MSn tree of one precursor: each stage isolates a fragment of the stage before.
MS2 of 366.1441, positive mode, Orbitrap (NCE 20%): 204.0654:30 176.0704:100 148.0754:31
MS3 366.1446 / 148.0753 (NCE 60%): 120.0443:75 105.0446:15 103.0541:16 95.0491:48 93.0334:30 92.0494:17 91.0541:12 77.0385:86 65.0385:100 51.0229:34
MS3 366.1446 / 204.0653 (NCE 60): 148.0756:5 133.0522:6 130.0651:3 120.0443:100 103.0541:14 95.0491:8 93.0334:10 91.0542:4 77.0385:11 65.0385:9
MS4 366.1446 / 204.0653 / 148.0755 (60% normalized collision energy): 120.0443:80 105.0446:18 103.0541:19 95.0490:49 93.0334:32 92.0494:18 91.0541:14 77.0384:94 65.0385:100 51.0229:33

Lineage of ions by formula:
C20H20N3O4+, minus C11H10N2O3 gives C9H10NO+
ADDUCT	[M+H]+
FORMULA	C20H19N3O4
SMILES	CCOc1ccccc1-c1noc(CN2C(=O)C(C)Oc3ccccc32)n1
NAME	4-{[3-(2-ETHOXYPHENYL)-1,2,4-OXADIAZOL-5-YL]METHYL}-2-METHYL-3,4-DIHYDRO-2H-1,4-BENZOXAZIN-3-ONE
